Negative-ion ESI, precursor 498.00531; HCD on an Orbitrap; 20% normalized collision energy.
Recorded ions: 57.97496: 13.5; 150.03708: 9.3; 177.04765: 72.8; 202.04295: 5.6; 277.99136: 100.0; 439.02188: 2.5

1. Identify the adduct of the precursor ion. [M-H]-
2. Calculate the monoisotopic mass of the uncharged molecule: 499.0136
3. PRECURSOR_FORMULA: C21H17BrN5OS2-
4. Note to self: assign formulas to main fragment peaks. 277.99136 C11H9BrN3O-, 177.04765 C9H9N2S-, 57.97496 CNS-
5. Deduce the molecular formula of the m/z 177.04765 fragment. C9H9N2S-
6. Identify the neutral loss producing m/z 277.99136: C10H8N2S2
7. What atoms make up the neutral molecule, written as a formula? C21H18BrN5OS2
8. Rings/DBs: 15
9. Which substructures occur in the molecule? amide, aniline nitrogen, nitrile, benzene ring, thiophene, pyrazole, aryl bromide
10. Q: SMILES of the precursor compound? C1CCc2sc(NC(=S)NC(=O)c3ccc(Cn4cc(Br)cn4)cc3)c(C#N)c2C1
